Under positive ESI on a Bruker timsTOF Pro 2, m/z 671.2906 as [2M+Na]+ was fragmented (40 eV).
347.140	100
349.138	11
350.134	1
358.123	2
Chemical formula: C16H24N2O3S
Label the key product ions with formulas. 347.140 C16H24N2NaO3S+
RDBE: 6
